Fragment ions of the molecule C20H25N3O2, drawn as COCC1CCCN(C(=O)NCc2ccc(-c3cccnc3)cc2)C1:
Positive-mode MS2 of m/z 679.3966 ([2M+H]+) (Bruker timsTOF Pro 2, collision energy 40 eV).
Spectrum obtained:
strong (>30%): 340.2027
medium (5-30%): 130.1225 168.0816
weak (<5%): 156.1013 211.0873
CCS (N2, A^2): 268.6
